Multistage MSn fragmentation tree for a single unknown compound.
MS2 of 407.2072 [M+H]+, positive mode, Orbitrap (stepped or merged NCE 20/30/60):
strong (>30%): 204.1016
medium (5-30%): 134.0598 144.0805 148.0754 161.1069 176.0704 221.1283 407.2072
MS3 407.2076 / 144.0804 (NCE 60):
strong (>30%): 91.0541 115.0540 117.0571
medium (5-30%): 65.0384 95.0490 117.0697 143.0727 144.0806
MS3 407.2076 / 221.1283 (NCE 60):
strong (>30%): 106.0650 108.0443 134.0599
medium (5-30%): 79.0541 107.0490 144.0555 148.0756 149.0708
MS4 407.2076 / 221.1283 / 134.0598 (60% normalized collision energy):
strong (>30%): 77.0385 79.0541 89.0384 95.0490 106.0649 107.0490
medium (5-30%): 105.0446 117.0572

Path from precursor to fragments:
C23H27N4O3+, minus C13H17N3O3 gives C10H10N+
C23H27N4O3+, minus C11H10N2O gives C12H17N2O2+, minus C4H9NO gives C8H8NO+
Formula	C23H26N4O3
Smiles	CCOc1ccc(N2CC(NC(=O)NCCn3ccc4ccccc43)CC2=O)cc1
